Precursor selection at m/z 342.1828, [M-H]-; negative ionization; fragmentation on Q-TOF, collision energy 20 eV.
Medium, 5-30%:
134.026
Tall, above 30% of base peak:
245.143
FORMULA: C19H25N3O3
SMILES: Cc1nnc(COc2ccc(NC(=O)CCC3CCCCC3)cc2)o1
NAME: 3-cyclohexyl-N-{4-[(5-methyl-1,3,4-oxadiazol-2-yl)methoxy]phenyl}propanamide
